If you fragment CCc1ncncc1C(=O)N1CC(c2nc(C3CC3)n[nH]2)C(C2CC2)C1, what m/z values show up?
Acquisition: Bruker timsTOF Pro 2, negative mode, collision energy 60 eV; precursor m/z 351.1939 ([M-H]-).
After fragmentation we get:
# FAINT [≤ 5 %]
104.050
# MODERATE [5–30 %]
105.048 121.064 129.057 186.108 217.145
# INTENSE [> 30 %]
122.072 134.074 174.103
CCS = 199.9
